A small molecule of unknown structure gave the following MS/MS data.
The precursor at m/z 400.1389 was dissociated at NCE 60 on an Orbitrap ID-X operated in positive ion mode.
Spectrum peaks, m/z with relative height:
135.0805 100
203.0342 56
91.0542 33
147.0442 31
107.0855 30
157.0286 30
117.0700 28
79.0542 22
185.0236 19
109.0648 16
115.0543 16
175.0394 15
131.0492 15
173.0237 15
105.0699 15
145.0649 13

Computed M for [M+NH4]+: 400.1389 - 18.0338 = 382.1051
Candidates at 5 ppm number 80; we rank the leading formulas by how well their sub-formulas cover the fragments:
C19H20F2O4S +0.1 ppm, 100%
C21H18O7 -0.5 ppm, 100%
C15H19N4O6P +2.2 ppm, 100%
Tie-break: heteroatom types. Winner C21H18O7 (-0.5 ppm, RDBE 13); runner-up C19H20F2O4S needs more element kinds.
Major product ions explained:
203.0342 C11H7O4+, loss of C10H15NO3
157.0286 C10H5O2+, loss of C11H17NO5
147.0442 C9H7O2+, loss of C12H15NO5
135.0805 C9H11O+, loss of C12H11NO6
117.0700 C9H9+, loss of C12H13NO7
107.0855 C8H11+, loss of C13H11NO7
91.0542 C7H7+, loss of C14H15NO7
Substructure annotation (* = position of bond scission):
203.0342 *Oc1c2occc2cc2ccc(=O)oc12
Class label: Coumarins and derivatives / Furanocoumarins
Identity: 2',3'-Epoxyindicolactone, C21H18O7, structure CC1=CC(CC2(C)OC2COc2c3occc3cc3ccc(=O)oc23)OC1=O.
